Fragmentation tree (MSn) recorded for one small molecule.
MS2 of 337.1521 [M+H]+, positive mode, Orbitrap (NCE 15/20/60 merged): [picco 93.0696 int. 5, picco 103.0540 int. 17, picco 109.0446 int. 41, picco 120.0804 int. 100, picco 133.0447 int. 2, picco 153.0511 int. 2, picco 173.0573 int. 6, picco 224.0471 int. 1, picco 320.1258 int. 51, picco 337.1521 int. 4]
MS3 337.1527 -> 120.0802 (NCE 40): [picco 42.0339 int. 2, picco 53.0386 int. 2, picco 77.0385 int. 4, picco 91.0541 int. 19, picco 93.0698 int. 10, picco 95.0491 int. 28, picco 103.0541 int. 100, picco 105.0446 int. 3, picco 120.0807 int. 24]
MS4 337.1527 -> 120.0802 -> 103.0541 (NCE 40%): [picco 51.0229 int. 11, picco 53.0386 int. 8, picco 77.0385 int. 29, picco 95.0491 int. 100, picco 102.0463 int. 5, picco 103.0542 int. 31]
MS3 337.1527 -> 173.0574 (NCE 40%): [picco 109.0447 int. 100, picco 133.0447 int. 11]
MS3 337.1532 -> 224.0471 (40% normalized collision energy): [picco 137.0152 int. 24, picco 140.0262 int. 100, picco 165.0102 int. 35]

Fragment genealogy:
C18H20F3N2O+ -(C10H10F3NO)-> C8H10N+ -(H3N)-> C8H7+
C18H20F3N2O+ -(C9H12N2O)-> C9H8F3+
Question: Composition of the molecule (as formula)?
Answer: C18H19F3N2O
Question: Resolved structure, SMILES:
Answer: NC(CNC(=O)CC(c1ccccc1)C(F)(F)F)c1ccccc1
